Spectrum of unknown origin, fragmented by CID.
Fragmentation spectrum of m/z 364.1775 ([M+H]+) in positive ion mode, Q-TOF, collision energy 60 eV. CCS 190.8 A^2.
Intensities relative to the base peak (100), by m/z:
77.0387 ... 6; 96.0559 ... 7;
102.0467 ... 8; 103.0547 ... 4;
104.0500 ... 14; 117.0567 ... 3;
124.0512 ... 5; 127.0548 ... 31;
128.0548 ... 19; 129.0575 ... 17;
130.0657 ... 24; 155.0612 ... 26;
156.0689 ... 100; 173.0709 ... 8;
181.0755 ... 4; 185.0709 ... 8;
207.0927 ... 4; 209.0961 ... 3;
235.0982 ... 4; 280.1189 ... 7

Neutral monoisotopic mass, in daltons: 363.1695
Give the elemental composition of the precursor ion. C20H22N5O2+
Give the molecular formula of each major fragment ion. 185.0709 C11H9N2O+, 173.0709 C10H9N2O+, 156.0689 C10H8N2+, 155.0612 C10H7N2+, 130.0657 C9H8N+, 129.0575 C9H7N+, 104.0500 C7H6N+, 96.0559 C4H6N3+
Annotate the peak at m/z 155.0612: C10H7N2+
What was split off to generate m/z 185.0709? C9H13N3O
Indicative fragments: 77.0387 = phenyl
Formula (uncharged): C20H21N5O2
What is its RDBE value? 13
Substructure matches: amide; benzene ring; pyrazole
What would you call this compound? N-[5-methyl-1-(oxan-4-yl)-1H-pyrazol-4-yl]-6-phenylpyridazine-4-carboxamide
What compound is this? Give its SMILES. Cc1c(NC(=O)c2cnnc(-c3ccccc3)c2)cnn1C1CCOCC1
